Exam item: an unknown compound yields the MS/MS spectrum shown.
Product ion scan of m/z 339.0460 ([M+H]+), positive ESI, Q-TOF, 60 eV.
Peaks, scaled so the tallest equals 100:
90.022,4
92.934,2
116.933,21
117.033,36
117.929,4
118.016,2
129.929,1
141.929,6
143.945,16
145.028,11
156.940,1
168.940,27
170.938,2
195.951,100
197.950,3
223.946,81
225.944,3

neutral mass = 338.0378
precursor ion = C13H16BrN4O2+
fragments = 223.946 C7H3BrN3O+; 195.951 C6H3BrN3+
formula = C13H15BrN4O2
rdbe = 8
groups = amide; pyrrolidine; pyrazole; pyrimidine; aryl bromide
smiles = CCOC1CCN(C(=O)c2cnn3cc(Br)cnc23)C1
